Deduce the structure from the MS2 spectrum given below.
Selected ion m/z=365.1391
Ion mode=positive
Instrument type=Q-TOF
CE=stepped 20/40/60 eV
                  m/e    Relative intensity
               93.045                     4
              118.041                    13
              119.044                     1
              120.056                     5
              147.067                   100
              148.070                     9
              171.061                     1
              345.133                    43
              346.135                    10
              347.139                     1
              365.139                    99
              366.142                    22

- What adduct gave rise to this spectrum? [M+H]+
- Molecular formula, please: C18H16F4N4
- Proper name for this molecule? 4-fluoro-1-{7H-pyrrolo[2,3-d]pyrimidin-4-yl}-4-[2-(trifluoromethyl)phenyl]piperidine
- Translate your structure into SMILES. FC(F)(F)c1ccccc1C1(F)CCN(c2ncnc3[nH]ccc23)CC1
